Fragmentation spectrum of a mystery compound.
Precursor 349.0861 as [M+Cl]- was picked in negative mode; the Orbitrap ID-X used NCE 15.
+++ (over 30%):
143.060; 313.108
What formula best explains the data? C19H14N4O
Output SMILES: c1cc(NC(=O)Nc2ccc3ncccc3c2)cc2cccnc12
Name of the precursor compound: 1,3-Di-6-quinolylurea
